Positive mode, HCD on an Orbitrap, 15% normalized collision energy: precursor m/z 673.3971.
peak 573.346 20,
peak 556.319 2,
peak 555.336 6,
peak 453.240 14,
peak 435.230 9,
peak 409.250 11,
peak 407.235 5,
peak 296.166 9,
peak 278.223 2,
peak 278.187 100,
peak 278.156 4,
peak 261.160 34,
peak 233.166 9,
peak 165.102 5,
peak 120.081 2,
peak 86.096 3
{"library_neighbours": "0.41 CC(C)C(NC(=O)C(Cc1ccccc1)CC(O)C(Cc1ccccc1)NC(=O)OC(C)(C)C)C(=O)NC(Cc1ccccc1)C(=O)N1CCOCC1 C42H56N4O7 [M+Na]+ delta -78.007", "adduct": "[M+H]+", "formula": "C39H52N4O6", "rdbe": "16", "class": "Hybrid peptides", "groups": "amide, alcohol, carbamate, benzene ring", "smiles": "c1ccc(CC(CC(O)C(Cc2ccccc2)NC(=O)OC(C)(C)C)C(=O)NC(CC(C)C)C(=O)NC(Cc2ccccc2)C(N)=O)cc1"}
